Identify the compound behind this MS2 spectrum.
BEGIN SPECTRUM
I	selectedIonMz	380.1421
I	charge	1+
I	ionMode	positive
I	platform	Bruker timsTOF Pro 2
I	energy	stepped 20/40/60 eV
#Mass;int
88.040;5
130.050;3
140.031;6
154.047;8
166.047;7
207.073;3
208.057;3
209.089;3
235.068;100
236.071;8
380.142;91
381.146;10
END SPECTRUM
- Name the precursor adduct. [M+H]+
- Suggest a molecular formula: C18H19F2N3O4
- Structure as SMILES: Cc1nn(-c2ccc(F)cc2F)c(C)c1C(=O)N1CCOC(CC(=O)O)C1
